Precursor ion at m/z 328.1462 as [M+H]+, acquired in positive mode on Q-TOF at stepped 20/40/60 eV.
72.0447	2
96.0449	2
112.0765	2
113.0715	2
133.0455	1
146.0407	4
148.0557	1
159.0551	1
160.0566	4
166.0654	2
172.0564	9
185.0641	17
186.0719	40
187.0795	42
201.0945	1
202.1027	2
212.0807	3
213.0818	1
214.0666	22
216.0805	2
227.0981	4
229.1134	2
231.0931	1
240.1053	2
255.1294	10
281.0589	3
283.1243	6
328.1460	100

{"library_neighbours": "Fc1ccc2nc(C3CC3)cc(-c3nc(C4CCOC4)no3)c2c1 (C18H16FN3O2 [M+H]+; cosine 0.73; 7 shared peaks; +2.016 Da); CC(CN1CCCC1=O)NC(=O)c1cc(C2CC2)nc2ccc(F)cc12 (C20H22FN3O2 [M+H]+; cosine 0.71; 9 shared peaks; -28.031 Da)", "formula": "C18H18FN3O2", "smiles": "NC(=O)C1CCCN1C(=O)c1cc(C2CC2)nc2ccc(F)cc12", "name": "1-(2-cyclopropyl-6-fluoroquinoline-4-carbonyl)pyrrolidine-2-carboxamide"}
